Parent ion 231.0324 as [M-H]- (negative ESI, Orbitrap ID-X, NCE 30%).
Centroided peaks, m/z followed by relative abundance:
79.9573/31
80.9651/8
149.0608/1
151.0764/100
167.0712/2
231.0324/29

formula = C9H12O5S
smiles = Cc1cc(OS(=O)(=O)O)c(C)c(O)c1C
